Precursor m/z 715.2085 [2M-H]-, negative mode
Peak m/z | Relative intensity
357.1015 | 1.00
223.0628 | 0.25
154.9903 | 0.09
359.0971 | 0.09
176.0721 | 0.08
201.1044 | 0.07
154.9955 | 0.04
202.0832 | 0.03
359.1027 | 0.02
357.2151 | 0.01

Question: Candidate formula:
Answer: C19H19ClN2O3
Question: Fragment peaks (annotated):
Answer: 357.1015 C19H18ClN2O3-; 176.0721 C10H10NO2-
Question: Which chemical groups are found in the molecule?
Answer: amide, phenol, benzene ring, piperazine, aryl chloride
Question: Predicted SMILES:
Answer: Cc1ccc(C(=O)N2CCN(C(=O)c3ccc(Cl)cc3)CC2)c(O)c1
Question: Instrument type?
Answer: Bruker timsTOF Pro 2
Question: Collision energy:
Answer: 20/40/60 eV combined
Question: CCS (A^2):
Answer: 259.9
